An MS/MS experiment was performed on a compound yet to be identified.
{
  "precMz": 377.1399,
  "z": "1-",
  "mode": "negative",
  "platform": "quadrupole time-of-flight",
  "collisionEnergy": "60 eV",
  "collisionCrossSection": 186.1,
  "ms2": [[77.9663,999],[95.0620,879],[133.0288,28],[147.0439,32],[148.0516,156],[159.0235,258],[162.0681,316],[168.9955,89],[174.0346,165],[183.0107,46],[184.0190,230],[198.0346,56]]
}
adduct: [M-H]-
neutral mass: 378.1474
precursor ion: C16H21N6O3S-
formula: C16H22N6O3S
smiles: Cc1c(S(=O)(=O)NC2CC(=O)N(C3CC3)C2c2ccnn2C)cnn1C
